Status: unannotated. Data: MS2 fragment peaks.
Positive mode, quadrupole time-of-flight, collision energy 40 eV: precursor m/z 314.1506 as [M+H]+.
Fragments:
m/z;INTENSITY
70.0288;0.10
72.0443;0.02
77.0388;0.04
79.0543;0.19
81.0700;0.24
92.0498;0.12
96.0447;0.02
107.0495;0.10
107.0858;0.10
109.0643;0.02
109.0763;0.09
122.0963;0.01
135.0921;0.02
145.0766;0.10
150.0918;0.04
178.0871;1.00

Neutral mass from [M+H]+: 314.1506 - 1.0073 = 313.1433 Da.
My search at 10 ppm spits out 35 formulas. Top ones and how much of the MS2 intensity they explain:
C10H19N9OS 0.0 ppm, 99%
C14H20FN3O4 -1.5 ppm, 99%
C17H19N3O3 +2.2 ppm, 99%
C12H20ClN7O +4.9 ppm, 99%
Tie-break: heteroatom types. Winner C17H19N3O3 (+2.2 ppm, RDBE 10); runner-up C10H19N9OS needs more element kinds.
Fragment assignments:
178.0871 C10H12NO2+, loss of C7H8N2O
150.0918 C9H12NO+, loss of C8H8N2O2
145.0766 C9H9N2+, loss of C8H11NO3
109.0763 C6H9N2+, loss of C11H11NO3
107.0495 C7H7O+, loss of C10H13N3O2
92.0498 C6H6N+, loss of C11H14N2O3
81.0700 C6H9+, loss of C11H11N3O3
79.0543 C6H7+, loss of C11H13N3O3
70.0288 C3H4NO+, loss of C14H16N2O2
Suggested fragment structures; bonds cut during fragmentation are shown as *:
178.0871 *C(C)N1C(=O)C2CC=CCC2C1=O
109.0763 *NCc1ccccn1
92.0498 *Cc1ccccn1
81.0700 *C1CC=CCC1*
The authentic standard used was 2-(1,3-dioxo-2,3,3a,4,7,7a-hexahydro-1H-isoindol-2-yl)-N-[(pyridin-2-yl)methyl]propanamide, C17H19N3O3, SMILES CC(C(=O)NCc1ccccn1)N1C(=O)C2CC=CCC2C1=O.
